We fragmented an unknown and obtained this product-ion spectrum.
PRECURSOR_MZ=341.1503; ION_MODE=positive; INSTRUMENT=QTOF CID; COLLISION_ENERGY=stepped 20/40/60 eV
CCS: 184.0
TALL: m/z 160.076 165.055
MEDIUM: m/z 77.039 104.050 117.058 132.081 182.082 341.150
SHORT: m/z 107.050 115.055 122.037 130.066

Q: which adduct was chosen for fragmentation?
[M+H]+
PRECURSOR_FORMULA:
C19H21N2O4+
Which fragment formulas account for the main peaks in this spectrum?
182.082 C9H12NO3+; 165.055 C9H9O3+; 160.076 C10H10NO+; 132.081 C9H10N+; 122.037 C7H6O2+; 117.058 C8H7N+; 104.050 C7H6N+; 77.039 C6H5+
Diagnostic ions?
77.039 = phenyl
Provide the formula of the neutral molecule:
C19H20N2O4
Note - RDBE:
11
SMILES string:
c1(N2CC(NC(=O)c3cc(OC)ccc3OC)CC2=O)ccccc1
